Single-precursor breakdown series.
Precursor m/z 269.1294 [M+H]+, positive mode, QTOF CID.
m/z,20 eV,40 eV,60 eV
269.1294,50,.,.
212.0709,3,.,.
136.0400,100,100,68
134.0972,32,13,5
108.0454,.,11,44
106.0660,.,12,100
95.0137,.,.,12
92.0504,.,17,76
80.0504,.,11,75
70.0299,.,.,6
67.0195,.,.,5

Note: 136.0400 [C7H6NO2+] is the top peak at low CE, replaced by 106.0660 [C7H8N+] once the energy is high.
{"fragments": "136.0400 C7H6NO2+, 134.0972 C9H12N+, 108.0454 C6H6NO+, 106.0660 C7H8N+, 92.0504 C6H6N+, 80.0504 C5H6N+", "formula": "C16H16N2O2", "name": "2-methyl-5-(1,2,3,4-tetrahydroquinoline-1-carbonyl)-1,4-dihydropyridin-4-one", "smiles": "Cc1cc(=O)c(C(=O)N2CCCc3ccccc32)c[nH]1"}
